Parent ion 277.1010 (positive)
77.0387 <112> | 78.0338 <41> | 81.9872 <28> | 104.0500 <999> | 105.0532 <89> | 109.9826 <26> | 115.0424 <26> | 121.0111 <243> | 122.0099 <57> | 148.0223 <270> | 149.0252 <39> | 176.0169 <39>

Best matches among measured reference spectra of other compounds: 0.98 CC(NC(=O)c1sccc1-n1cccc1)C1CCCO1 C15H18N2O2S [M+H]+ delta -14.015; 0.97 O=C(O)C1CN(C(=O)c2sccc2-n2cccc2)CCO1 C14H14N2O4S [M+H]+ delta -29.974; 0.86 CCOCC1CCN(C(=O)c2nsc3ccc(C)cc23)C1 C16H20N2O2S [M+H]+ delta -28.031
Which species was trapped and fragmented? [M+H]+
What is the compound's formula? C14H16N2O2S
What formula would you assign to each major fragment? 176.0169 C9H6NOS+; 148.0223 C8H6NS+; 78.0338 C5H4N+
Ring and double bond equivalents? 8
What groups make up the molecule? amide, thiophene
Elucidated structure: C(=O)(NCC1CCCO1)c1sccc1-n1cccc1
Which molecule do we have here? N-[(oxolan-2-yl)methyl]-3-(1H-pyrrol-1-yl)thiophene-2-carboxamide
MS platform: Bruker timsTOF Pro 2
Energy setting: 60 eV
CCS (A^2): 158.8
